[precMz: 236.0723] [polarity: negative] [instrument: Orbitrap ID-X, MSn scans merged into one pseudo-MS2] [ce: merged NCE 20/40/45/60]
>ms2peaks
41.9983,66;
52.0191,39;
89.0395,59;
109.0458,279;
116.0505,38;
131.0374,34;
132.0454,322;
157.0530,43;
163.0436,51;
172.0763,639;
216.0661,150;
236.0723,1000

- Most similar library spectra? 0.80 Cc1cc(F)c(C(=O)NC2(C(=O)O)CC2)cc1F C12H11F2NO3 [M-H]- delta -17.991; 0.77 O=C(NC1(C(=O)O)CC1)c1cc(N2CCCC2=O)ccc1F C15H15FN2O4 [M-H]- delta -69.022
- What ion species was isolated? [M-H]-
- Formula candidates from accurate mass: C6H13FN5O2P (+2.1 ppm), C12H12FNO3 (-2.3 ppm), C7H12F5NO2 (+3.2 ppm); 8 CHNOPSFCl formulas within 5 ppm
- Determine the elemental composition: C12H12FNO3
- SMILES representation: Cc1ccc(F)c(C(=O)NC2(C(=O)O)CC2)c1
